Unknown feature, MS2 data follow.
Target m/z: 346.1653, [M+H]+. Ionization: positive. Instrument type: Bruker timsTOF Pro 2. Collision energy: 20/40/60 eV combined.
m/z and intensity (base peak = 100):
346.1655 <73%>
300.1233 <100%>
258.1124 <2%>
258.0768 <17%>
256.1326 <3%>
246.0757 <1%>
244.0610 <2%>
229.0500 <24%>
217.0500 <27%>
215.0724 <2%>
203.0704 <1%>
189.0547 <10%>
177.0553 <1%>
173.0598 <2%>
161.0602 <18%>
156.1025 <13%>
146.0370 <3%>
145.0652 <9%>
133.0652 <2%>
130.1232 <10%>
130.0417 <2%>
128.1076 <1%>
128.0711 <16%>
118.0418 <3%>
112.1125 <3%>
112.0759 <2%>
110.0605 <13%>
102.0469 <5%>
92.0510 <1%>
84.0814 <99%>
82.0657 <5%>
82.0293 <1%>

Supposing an [M+H]+ ion, M works out to 346.1653 - 1.0073 = 345.1580 Da.
10 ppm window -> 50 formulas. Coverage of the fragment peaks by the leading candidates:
C19H23NO5 +1.2 ppm, 98%
C17H25F2NO2S +1.8 ppm, 98%
C9H21F2N7O5 +2.3 ppm, 94%
Candidate C19H23NO5 preferred (+1.2 ppm, RDBE 9); candidates such as C17H25F2NO2S achieve the same coverage only with more heteroatom kinds.
Interpretation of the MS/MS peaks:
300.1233 C17H18NO4+, loss of ethanol (C2H6O)
229.0500 C13H9O4+, loss of C6H15NO
217.0500 C12H9O4+, loss of C7H15NO
161.0602 C10H9O2+, loss of C9H15NO3
84.0814 C5H10N+, loss of C14H14O5; tetrahydropyridinium (piperidine type)
Candidate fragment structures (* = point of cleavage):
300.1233 *C1CCCN(C(=O)Cc2cc(=O)oc3cc(OC)ccc23)C1
217.0500 *C(=O)Cc1cc(=O)oc2cc(OC)ccc12
161.0602 *Cc1cc(=O)oc2cc(*)ccc12
84.0814 *C1CCCN(*)C1
Correct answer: CCOC1CCCN(C(=O)Cc2cc(=O)oc3cc(OC)ccc23)C1 with formula C19H23NO5
